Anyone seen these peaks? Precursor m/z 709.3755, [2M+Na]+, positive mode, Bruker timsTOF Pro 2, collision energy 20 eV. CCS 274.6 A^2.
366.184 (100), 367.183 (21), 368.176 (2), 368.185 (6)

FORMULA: C16H29N3O3S
